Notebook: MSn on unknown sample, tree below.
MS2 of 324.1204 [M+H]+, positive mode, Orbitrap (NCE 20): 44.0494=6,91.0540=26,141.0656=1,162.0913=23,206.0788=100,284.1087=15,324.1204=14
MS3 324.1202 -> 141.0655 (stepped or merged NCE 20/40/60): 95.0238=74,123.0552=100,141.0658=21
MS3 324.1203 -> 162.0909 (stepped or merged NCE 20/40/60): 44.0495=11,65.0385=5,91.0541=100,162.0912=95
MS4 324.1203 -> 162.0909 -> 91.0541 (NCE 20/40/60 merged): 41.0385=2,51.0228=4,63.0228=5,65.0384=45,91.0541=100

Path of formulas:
C17H17F3NO2+ -(C7H5F3O)-> C10H12NO+ -(C3H5NO)-> C7H7+
FORMULA: C17H16F3NO2
SMILES: O=C(Cc1ccccc1)NCCOc1cccc(C(F)(F)F)c1
